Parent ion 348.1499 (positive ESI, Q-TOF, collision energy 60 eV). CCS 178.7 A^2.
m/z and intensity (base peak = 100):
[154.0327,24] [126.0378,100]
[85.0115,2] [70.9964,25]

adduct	[M+H]+
neutral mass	347.1416
precursor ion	C16H22N5O2S+
fragments	154.0327 C7H8NOS+, 126.0378 C6H8NS+
formula	C16H21N5O2S
rdbe	9
groups	amide, methoxy, aniline nitrogen, piperazine, thiazole, pyrimidine
smiles	CCc1nc(C)c(C(=O)N2CCN(c3nccc(OC)n3)CC2)s1
